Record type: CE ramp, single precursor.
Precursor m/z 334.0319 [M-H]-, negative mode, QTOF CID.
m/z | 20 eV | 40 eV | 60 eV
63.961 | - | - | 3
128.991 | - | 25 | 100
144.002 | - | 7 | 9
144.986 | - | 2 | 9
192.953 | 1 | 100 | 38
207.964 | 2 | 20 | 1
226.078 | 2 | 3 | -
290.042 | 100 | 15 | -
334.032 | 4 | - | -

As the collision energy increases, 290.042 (C12H14ClFNO2S-) gives way to 128.991 (C6H3ClF-) as the dominant ion.
1. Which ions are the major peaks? 290.042 C12H14ClFNO2S-; 207.964 C6H4ClFNO2S-; 192.953 C6H3ClFO2S-; 128.991 C6H3ClF-
2. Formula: C13H15ClFNO4S
3. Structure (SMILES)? CCC1C(C(=O)O)CCN1S(=O)(=O)c1cc(F)cc(Cl)c1
